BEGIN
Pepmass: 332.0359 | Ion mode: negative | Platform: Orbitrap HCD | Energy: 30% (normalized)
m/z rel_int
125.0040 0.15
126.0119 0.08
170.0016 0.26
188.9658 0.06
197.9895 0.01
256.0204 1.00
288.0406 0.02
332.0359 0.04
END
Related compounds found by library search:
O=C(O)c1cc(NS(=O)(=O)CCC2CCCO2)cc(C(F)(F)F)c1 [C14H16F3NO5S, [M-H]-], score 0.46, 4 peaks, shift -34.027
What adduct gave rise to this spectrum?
[M-H]-
Formula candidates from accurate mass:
C7H8F5N7OS (+0.2 ppm), C13H16ClNO5S (-1.8 ppm), C9H9ClF5N5O (+4.8 ppm); 45 CHNOPSFCl formulas within 5 ppm
Give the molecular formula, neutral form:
C13H16ClNO5S
Deduced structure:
COC(CS(=O)(=O)Nc1ccc(Cl)cc1C(=O)O)C1CC1
